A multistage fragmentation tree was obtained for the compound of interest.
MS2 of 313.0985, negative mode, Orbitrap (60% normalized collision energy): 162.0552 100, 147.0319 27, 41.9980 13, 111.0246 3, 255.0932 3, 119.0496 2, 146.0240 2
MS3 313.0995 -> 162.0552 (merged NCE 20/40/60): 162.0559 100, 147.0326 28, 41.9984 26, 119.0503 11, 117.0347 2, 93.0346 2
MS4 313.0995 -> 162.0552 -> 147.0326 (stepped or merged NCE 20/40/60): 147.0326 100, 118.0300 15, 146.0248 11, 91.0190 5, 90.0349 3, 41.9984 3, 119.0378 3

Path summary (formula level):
C17H14FN2O3- -(C8H6FNO)-> C9H8NO2- -(CH3)-> C8H5NO2-
Precursor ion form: [M-H]-
Top-ranked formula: C17H15FN2O3
Structure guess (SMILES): O=C(COc1cccc2c1CCNC2=O)Nc1ccc(F)cc1
